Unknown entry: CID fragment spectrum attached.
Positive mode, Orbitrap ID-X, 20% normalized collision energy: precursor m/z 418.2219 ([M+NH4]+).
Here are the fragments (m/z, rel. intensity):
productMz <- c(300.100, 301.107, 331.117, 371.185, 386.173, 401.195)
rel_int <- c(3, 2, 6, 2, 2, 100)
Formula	C23H28O6
Class	Tannins / Hydrolyzable tannins
Smiles	COc1cc2c(c(OC)c1OC)-c1c(cc3c(c1OC)OCO3)CC(C)C(C)C2
Name	Schisandrin B
Main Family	Schisandraceae
